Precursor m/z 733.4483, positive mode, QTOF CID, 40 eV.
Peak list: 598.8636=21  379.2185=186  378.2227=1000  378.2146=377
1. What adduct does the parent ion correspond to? [2M+Na]+
2. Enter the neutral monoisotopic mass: 355.2293
3. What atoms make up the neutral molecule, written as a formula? C18H33N3O2S
4. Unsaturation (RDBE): 4
